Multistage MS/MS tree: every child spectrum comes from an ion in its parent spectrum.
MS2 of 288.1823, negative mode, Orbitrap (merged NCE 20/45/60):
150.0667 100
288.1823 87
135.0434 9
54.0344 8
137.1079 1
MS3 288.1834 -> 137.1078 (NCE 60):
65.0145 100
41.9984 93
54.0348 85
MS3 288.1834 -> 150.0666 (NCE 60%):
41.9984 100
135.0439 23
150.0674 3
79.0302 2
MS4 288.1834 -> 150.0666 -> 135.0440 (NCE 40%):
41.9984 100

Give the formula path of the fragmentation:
C15H22N5O- -(C7H9N3O)-> C8H13N2-
C15H22N5O- -(C8H14N2)-> C7H8N3O- -(CH3)-> C6H5N3O-
Adduct: [M-H]-
Formula: C15H23N5O
Smiles: CCc1[nH]nc(NC(=O)c2cc(C(C)(C)C)nn2C)c1C
